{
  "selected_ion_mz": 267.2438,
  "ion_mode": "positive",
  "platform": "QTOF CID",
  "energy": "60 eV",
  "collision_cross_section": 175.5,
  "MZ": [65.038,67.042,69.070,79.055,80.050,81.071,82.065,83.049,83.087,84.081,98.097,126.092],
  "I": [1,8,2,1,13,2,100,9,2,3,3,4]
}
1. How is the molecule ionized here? [M+H]+
2. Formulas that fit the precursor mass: C16H30N2O (+2.7 ppm), C9H27FN8 (+8.5 ppm)
3. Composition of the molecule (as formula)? C16H30N2O
4. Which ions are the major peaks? 83.049 C5H7O+; 82.065 C5H8N+; 80.050 C5H6N+
5. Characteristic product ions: 84.081 = tetrahydropyridinium (piperidine type)
6. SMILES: O=C(CC1CCNCC1)NCC1CCCCCCC1
7. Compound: N-(cyclooctylmethyl)-2-(piperidin-4-yl)acetamide
